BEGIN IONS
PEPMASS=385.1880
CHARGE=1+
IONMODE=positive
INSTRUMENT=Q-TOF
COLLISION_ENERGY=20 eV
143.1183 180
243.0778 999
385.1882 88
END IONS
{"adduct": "[M+H]+", "formula": "C20H24N4O4", "fragments": "243.0778 C13H11N2O3+, 143.1183 C7H15N2O+", "groups": "methoxy; tertiary amine; urea; benzene ring; pyridine; piperazine; morpholine", "smiles": "COc1ccc(Oc2ccc(NC(=O)N3CCN4CCOCC4C3)cn2)cc1"}
